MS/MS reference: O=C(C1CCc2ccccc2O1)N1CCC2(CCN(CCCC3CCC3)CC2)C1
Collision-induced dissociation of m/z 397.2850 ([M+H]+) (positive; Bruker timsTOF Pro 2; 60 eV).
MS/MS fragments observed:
105.0709 (15, C8H9+), 124.1129 (18, C8H14N+), 133.0657 (19, C9H9O+), 141.1392 (13, C8H17N2+), 192.1753 (10, C13H22N+), 195.1502 (38, C11H19N2O+), 220.2076 (7, C15H26N+), 263.2130 (100, C16H27N2O+), 291.2445 (89, C18H31N2O+), 369.2543 (9, C23H33N2O2+)
CCS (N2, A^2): 205.3
